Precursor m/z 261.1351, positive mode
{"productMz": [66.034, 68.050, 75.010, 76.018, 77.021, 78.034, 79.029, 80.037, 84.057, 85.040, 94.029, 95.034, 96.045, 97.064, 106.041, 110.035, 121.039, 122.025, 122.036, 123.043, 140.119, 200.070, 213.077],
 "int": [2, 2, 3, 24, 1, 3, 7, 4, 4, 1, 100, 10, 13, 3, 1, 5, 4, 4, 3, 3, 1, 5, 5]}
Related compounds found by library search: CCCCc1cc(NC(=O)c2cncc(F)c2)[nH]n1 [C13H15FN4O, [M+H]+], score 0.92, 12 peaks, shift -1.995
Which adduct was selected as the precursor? [M+H]+
Neutral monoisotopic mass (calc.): 260.1273
Possible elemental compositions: C13H16N4O2 (+1.9 ppm), C10H20ClF3N2 (+4.3 ppm), C11H21N2O3P (-4.4 ppm), C8H17ClN8 (+5.2 ppm); 11 CHNOPSFCl formulas within 10 ppm
Give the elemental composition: C13H16N4O2
Ion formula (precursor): C13H17N4O2+
Major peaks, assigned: 96.045 C5H6NO+, 94.029 C5H4NO+, 76.018 C5H2N+
SMILES: CCCCc1cc(NC(=O)c2cncc(O)c2)[nH]n1
MS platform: Bruker timsTOF Pro 2
CE: 60 eV
Collision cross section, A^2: 168.9
